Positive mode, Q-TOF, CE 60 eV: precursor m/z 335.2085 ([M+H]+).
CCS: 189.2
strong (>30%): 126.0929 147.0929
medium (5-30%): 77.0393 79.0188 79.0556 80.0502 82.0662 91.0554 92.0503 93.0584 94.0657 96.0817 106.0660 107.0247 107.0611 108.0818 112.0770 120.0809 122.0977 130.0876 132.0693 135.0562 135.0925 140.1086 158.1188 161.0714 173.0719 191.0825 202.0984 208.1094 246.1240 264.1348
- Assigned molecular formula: C17H26N4O3
- Structural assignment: NC(=O)c1cc2n(n1)CC1(CCN(CCOCC3CC3)CC1)OC2
